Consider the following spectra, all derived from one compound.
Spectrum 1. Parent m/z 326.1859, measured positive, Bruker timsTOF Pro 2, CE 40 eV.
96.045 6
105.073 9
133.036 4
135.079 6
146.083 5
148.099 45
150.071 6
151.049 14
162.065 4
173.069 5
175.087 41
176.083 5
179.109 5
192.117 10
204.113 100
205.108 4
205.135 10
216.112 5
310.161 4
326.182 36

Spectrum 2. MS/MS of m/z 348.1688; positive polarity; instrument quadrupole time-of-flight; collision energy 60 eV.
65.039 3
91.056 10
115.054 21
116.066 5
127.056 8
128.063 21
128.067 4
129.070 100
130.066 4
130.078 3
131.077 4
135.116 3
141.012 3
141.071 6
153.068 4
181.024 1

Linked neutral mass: 325.1786 from 326.1859 as [M+H]+, 325.1796 from 348.1688 as [M+Na]+
formula	C19H23N3O2
fragments	from the [M+H]+ precursor, 216.112 C12H14N3O+; 204.113 C11H14N3O+; 151.049 C7H7N2O2+; 148.099 C9H12N2+; 96.045 C5H6NO+
smiles	Cc1cc(CN(C)C(=O)NCC2C3CCc4ccccc4C32)no1
